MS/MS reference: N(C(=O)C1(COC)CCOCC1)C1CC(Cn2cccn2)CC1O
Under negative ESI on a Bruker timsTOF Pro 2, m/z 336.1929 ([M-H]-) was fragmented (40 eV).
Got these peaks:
67.0308:46 C3H3N2-|83.0492:4 C5H7O-|97.0655:6 C6H9O-|108.0449:4 C6H6NO-|136.0402:9 C7H6NO2-|172.0972:44 C8H14NO3-|206.0955:5|213.0992:9 C10H15NO4-|234.1135:7 C13H16NO3-|266.1403:100|268.1590:3|318.1815:16 C17H24N3O3-|334.1779:62|336.1935:45 C17H26N3O4-
Collision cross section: 184.5
